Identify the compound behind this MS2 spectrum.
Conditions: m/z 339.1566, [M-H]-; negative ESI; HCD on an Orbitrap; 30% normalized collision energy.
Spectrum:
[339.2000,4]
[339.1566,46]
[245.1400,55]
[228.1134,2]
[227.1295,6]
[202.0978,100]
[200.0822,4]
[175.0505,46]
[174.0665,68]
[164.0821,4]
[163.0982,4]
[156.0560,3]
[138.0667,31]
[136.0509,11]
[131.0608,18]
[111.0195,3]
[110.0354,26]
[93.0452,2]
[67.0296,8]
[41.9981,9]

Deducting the [M-H]- adduct from the precursor gives 339.1566 + 1.0073 = 340.1639 Da.
Entry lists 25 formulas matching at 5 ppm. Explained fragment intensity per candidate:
C12H21ClN10 -0.1 ppm, 49%
C17H20N6O2 -2.6 ppm, 100%
C9H22ClFN10O -3.5 ppm, 72%
C10H25N6O5P +4.3 ppm, 61%
C17H20N6O2 accounts for the largest share of fragment intensity and is selected (-2.6 ppm, RDBE 11).
Going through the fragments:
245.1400 C13H17N4O-, loss of C4H2N2O
202.0978 C11H12N3O-, loss of C6H7N3O
174.0665 C9H8N3O-, loss of C8H11N3O
138.0667 C6H8N3O-, loss of C11H11N3O
136.0509 C6H6N3O-, loss of C11H13N3O
131.0608 C8H7N2-, loss of C9H12N4O2
110.0354 C4H4N3O-, loss of C13H15N3O
67.0296 C3H3N2-, loss of C14H16N4O2
41.9981 CNO-, loss of C16H19N5O; cyanate
Solution: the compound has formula C17H20N6O2 and SMILES CCN(CCNC(=O)c1ccn[nH]1)C(=O)c1cc(C)cc2cn[nH]c12.
